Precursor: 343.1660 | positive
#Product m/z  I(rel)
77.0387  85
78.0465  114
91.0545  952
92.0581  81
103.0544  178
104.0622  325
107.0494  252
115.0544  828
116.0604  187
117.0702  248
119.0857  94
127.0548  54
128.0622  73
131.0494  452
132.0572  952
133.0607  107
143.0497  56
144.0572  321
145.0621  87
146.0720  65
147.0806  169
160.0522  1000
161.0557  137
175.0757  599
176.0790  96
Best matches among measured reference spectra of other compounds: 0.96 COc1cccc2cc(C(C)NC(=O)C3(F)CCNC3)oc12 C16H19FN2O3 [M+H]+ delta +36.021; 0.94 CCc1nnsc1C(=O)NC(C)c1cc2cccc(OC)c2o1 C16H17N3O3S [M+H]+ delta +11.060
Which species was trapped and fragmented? [M+H]+
Formula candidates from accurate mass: C15H29F2O2PS (-2.0 ppm), C19H22N2O4 (+2.2 ppm), C9H21ClF2N10 (-5.8 ppm), C15H28ClFO5 (-6.4 ppm), C15H24FN4O2P (-9.8 ppm); 56 CHNOPSFCl formulas within 10 ppm
Which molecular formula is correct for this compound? C19H22N2O4
Inferred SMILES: COc1cccc2cc(C(C)NC(=O)C3CC(=O)N(C4CC4)C3)oc12
MS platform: Bruker timsTOF Pro 2
Which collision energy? 60 eV
Collision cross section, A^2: 174.0
